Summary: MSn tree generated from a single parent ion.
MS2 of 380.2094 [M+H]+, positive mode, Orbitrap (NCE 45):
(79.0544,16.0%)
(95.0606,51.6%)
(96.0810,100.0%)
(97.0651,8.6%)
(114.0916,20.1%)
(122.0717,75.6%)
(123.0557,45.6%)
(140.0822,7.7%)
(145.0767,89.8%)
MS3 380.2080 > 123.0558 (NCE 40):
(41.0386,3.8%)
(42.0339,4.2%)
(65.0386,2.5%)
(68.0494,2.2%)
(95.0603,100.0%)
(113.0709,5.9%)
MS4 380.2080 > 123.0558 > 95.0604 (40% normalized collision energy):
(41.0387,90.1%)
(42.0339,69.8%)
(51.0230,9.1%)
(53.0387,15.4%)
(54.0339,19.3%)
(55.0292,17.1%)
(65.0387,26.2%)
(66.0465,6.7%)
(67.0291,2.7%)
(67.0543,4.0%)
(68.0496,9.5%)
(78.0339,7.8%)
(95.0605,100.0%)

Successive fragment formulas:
C21H26N5O2+ -(C15H19N3O)-> C6H7N2O+ -(CO)-> C5H7N2+
Question: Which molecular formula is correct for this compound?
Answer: C21H25N5O2
Question: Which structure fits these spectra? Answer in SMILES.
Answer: Cc1cc(CC(=O)NC2CC(Cn3ccnc3-c3ccccc3)CC2O)n[nH]1
